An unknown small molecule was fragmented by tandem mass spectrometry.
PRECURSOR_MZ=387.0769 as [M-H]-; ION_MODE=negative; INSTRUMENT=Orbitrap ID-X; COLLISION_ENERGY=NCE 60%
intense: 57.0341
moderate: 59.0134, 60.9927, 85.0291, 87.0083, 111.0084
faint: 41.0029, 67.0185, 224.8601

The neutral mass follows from [M-H]- as 387.0769 + 1.0073 = 388.0842 Da.
Mass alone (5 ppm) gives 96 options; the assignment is C18H22Cl2O5, error -0.7 ppm, RDBE 7.
Main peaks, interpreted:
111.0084 C5H3O3-, loss of C13H18Cl2O2
87.0083 C3H3O3-, loss of C15H18Cl2O2
85.0291 C4H5O2-, loss of C14H16Cl2O3
67.0185 C4H3O-, loss of C14H18Cl2O4
59.0134 C2H3O2-, loss of C16H18Cl2O3; acetate or sugar cross-ring ion
57.0341 C3H5O-, loss of C15H16Cl2O4
41.0029 C2HO-, loss of C16H20Cl2O4
Annotation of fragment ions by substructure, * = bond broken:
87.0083 *C(*)(O)CC(=O)O
59.0134 *CC(=O)O
Assigned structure O=C(O)CC1(O)CC(CCCCCCc2ccc(Cl)cc2Cl)OC1=O; molecular formula C18H22Cl2O5.
Stereochemistry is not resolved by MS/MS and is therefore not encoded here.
